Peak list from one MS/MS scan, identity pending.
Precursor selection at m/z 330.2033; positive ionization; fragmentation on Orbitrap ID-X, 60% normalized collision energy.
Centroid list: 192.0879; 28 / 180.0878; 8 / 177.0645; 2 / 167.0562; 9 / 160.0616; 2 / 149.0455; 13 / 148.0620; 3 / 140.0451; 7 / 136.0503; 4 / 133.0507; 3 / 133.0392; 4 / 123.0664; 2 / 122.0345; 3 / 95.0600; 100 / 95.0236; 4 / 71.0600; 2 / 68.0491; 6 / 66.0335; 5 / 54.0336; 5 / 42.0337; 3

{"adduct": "[M+H]+", "formula": "C16H23N7O", "smiles": "c1nn(C(C)(C)C)c2nc(N(C)Cc3cnn(C)c3)nc(OC)c12"}
